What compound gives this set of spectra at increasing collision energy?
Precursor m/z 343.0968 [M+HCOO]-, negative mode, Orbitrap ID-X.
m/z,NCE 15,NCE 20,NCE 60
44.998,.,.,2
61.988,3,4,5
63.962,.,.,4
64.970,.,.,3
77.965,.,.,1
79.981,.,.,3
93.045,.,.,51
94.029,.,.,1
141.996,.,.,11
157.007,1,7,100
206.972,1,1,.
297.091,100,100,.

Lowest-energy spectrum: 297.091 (C13H17N2O4S-) on top. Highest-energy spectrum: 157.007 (C5H5N2O2S-) on top.
Which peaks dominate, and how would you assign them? 297.091 C13H17N2O4S-; 157.007 C5H5N2O2S-; 141.996 C5H4NO2S-. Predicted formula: C13H18N2O4S. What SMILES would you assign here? O=C(O)C1CCC(CNS(=O)(=O)c2cccnc2)CC1. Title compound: (1r,4r)-4-[(pyridine-3-sulfonamido)methyl]cyclohexane-1-carboxylic acid.
